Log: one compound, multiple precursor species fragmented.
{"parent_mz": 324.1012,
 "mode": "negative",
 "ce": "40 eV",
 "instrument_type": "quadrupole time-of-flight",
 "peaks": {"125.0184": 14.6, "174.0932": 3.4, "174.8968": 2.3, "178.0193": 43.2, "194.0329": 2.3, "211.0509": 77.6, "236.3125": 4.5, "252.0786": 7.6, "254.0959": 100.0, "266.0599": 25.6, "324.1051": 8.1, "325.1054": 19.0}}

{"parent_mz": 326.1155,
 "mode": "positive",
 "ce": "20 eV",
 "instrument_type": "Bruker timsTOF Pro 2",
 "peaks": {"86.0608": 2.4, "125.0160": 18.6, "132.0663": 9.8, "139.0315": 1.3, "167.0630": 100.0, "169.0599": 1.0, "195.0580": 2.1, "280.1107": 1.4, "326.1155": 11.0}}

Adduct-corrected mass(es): 325.1085 from 324.1012 as [M-H]-, 325.1082 from 326.1155 as [M+H]+.
1. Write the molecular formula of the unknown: C16H20ClNO4
2. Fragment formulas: from the [M-H]- precursor, 266.0599 C13H13ClNO3-, 254.0959 C13H17ClNO2-, 252.0786 C13H15ClNO2-, 178.0193 C10H7ClO-, 125.0184 C7H6Cl-
3. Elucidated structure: CC(C)(Cc1cccc(Cl)c1)C(=O)N1CCOC(C(=O)O)C1
